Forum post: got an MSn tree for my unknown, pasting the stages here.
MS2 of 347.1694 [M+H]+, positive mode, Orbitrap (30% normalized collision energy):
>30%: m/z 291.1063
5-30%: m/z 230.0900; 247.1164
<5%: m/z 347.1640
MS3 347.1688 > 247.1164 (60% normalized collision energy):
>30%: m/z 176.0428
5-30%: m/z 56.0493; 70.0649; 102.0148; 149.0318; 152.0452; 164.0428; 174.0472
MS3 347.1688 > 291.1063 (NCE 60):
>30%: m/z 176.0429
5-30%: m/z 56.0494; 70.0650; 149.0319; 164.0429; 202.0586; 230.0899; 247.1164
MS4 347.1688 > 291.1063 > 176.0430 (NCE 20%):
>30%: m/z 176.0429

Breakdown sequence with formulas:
C15H22F3N4O2+ -(C5H8O2)-> C10H14F3N4+
C15H22F3N4O2+ -(C4H8)-> C11H14F3N4O2+ -(C5H9NO2)-> C6H5F3N3+
What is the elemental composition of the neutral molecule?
C15H21F3N4O2
Q: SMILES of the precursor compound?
c1(C(F)(F)F)cc(N2CCC(NC(=O)OC(C)(C)C)CC2)ncn1
